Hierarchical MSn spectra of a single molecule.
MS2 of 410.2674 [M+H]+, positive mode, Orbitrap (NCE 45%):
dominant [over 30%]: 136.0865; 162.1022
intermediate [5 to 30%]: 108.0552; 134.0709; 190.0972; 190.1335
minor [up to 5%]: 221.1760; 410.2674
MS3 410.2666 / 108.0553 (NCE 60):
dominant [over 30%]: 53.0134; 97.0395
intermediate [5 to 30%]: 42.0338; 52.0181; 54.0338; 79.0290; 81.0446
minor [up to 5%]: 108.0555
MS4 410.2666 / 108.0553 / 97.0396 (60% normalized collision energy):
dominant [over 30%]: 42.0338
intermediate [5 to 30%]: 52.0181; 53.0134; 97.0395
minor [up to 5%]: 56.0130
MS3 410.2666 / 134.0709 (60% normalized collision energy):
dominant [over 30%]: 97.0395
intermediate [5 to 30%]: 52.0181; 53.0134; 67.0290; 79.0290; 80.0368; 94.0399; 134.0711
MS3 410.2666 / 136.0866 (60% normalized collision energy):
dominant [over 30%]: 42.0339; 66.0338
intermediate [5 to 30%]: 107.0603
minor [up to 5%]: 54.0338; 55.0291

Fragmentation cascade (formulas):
C22H32N7O+, minus C17H26N4O gives C5H6N3+
C22H32N7O+, minus C15H24N4O gives C7H8N3+
C22H32N7O+, minus C15H22N4O gives C7H10N3+
1. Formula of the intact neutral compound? C22H31N7O
2. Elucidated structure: Cc1cc(N2CCC(N(C)C(=O)C3CCCN(c4ncccn4)C3)CC2)nc(C)n1
